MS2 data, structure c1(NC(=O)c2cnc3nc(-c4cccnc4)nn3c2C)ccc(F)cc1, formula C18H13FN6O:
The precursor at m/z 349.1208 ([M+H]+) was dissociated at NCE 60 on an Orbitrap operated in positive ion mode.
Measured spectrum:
ABUNDANT (over 30%): [210.078 [C11H8N5+] 211.085]
LESS ABUNDANT (5 to 30%): [105.045 183.066 186.077 212.093 [C11H10N5+] 228.088 238.072 [C12H8N5O+] 349.120 [C18H14FN6O+]]
LOW ABUNDANCE (up to 5%): [79.042 106.029 134.096 145.051 [C7H5N4+] 155.060 185.082]
